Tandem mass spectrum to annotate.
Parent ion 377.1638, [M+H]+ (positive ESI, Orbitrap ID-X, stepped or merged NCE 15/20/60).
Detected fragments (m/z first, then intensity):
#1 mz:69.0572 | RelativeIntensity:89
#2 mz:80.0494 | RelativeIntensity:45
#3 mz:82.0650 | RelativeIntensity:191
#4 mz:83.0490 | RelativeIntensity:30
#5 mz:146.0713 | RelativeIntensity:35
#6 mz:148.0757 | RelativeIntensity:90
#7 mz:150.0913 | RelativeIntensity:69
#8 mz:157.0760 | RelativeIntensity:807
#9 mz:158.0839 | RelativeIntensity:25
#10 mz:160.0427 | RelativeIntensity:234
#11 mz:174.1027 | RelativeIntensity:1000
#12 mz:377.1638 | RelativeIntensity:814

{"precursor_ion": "C18H25N4O3S+", "formula": "C18H24N4O3S", "rdbe": "9", "smiles": "CS(=O)(=O)N1CCC(Cc2nc(-c3nccc4c3CCCC4)no2)CC1"}
